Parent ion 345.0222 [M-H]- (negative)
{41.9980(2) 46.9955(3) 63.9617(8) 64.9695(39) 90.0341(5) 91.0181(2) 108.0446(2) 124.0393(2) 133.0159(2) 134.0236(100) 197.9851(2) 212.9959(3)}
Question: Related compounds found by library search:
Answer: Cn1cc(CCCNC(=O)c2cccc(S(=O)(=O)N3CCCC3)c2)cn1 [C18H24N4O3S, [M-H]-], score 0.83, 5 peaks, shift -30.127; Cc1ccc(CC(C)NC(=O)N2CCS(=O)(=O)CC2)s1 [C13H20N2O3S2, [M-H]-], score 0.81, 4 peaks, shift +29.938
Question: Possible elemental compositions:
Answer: C13H5ClF2N8 (+0.3 ppm), C12H14N2O6S2 (+0.4 ppm), C9H10ClF3N4O5 (+0.9 ppm), C7H15ClF4N4OS2 (-5.0 ppm); 75 CHNOPSFCl formulas within 5 ppm
Question: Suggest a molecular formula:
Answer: C12H14N2O6S2
Question: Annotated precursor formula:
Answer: C12H13N2O6S2-
Question: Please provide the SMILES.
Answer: CSCCC(NS(=O)(=O)c1ccc2[nH]c(=O)oc2c1)C(=O)O
Question: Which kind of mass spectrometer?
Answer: Orbitrap ID-X
Question: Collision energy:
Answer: 60% (normalized)
